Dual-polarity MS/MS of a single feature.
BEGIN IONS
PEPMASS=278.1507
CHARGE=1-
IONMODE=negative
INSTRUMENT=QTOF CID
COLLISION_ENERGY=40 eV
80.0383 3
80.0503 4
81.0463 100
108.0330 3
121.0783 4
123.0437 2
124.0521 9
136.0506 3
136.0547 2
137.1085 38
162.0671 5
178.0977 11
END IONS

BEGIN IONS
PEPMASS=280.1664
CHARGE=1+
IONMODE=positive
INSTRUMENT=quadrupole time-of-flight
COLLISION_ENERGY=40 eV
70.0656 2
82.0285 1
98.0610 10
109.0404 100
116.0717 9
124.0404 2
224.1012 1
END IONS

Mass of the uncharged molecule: 279.1580 from 278.1507 as [M-H]-, 279.1591 from 280.1664 as [M+H]+.
1. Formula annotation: C14H21N3O3
2. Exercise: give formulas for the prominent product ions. from the [M+H]+ precursor, 116.0717 C5H10NO2+; 109.0404 C5H5N2O+; 98.0610 C5H8NO+
3. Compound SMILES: Cc1c(C(=O)N2CCC(C(=O)O)C2)cnn1C(C)(C)C
